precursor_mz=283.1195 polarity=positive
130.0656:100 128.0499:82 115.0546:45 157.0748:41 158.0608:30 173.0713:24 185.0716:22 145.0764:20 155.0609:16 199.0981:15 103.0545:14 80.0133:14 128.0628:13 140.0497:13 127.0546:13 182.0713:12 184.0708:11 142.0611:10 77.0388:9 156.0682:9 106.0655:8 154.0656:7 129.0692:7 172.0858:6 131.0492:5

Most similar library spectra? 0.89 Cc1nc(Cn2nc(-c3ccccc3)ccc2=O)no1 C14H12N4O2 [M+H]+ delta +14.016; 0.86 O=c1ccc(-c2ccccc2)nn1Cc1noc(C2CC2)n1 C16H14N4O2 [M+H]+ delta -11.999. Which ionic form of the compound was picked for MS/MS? [M+H]+. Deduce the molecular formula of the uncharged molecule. C15H14N4O2. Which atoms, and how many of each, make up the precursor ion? C15H15N4O2+. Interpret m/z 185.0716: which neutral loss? C4H6N2O. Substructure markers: 77.0388 = phenyl. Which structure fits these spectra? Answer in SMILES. CCc1nc(Cn2nc(-c3ccccc3)ccc2=O)no1. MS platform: Bruker timsTOF Pro 2. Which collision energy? 40 eV. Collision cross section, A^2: 165.0.
